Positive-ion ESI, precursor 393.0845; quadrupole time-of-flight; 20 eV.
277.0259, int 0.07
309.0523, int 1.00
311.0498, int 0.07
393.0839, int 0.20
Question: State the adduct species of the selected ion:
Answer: [M+H]+
Question: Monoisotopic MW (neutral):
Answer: 392.0766
Question: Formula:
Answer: C14H15F3N4O4S
Question: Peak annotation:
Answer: 309.0523 C11H12F3N2O3S+; 277.0259 C10H8F3N2O2S+
Question: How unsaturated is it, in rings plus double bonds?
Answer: 8
Question: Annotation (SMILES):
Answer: COC1CC(c2nc(C)no2)N(S(=O)(=O)c2ccc(C(F)(F)F)nc2)C1
